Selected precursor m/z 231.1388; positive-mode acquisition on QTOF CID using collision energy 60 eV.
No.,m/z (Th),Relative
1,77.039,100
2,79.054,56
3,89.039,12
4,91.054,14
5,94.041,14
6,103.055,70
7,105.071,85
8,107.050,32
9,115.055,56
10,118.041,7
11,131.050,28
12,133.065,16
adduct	[M+H-H2O]+
neutral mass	248.1412
formula	C15H20O3
fragments	105.071 C8H9+; 103.055 C8H7+; 77.039 C6H5+
diagnostic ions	77.039 = phenyl
groups	carboxylic acid, benzene ring
smiles	CC(C)COc1ccc(C2(C(=O)O)CCC2)cc1
